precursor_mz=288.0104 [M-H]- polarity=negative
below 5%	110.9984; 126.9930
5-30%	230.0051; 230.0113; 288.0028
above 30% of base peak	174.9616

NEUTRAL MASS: 289.0176
FORMULA: C11H12ClNO4S
FRAGMENTS: 230.0051 C9H9ClNO2S-; 174.9616 C6H4ClO2S-
SMILES: C=CCN(CC(=O)O)S(=O)(=O)c1ccc(Cl)cc1
INSTRUMENT: Bruker timsTOF Pro 2
COLLISION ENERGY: 20 eV
CCS: 243.1
